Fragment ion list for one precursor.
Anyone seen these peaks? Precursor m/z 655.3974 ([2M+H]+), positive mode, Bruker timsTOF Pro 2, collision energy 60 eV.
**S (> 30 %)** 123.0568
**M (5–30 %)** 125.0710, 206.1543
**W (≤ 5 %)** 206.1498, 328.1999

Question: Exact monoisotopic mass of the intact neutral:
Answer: 327.1947
Question: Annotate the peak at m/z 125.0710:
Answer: C6H9N2O+
Question: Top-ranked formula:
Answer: C19H25N3O2
Question: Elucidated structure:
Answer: C1CN(C(=O)c2n[nH]c(C)c2C)CCC1Cc1ccccc1OC
